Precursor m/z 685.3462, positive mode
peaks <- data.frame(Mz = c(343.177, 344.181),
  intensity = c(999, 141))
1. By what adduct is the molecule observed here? [2M+H]+
2. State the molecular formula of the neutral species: C18H22N4O3
3. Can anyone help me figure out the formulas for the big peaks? 343.177 C18H23N4O3+
4. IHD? 10
5. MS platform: Bruker timsTOF Pro 2
6. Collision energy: 20 eV
7. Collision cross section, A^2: 255.8
